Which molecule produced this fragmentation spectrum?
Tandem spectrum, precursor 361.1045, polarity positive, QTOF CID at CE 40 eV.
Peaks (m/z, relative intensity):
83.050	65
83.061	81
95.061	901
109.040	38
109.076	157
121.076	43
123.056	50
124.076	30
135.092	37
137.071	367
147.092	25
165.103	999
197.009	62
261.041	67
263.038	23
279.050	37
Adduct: [M+H]+
Neutral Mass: 360.0965
Precursor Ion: C15H17ClF3N4O+
Fragments: 165.103 C9H13N2O+, 137.071 C7H9N2O+, 95.061 C5H7N2+
Formula: C15H16ClF3N4O
Rdbe: 8
Groups: pyridine, pyrazole, trifluoromethyl, aryl chloride
Smiles: Cn1cc(C2OCCCC2Nc2ncc(C(F)(F)F)cc2Cl)cn1
